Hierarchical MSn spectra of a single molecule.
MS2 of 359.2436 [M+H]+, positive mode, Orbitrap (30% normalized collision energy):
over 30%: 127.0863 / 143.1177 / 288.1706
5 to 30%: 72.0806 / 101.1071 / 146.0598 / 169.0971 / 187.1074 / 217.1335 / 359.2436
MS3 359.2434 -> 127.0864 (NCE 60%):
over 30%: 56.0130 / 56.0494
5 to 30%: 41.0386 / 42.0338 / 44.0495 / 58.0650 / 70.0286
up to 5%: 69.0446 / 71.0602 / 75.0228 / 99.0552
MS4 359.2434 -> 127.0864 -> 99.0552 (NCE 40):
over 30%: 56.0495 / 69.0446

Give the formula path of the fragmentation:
C20H31N4O2+ -(C14H20N2O)-> C6H11N2O+ -(C2H4)-> C4H7N2O+
{"formula": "C20H30N4O2", "smiles": "CC(=O)N1CCCN(C(=O)NCC(c2ccccc2)N2CCCC2)CC1"}
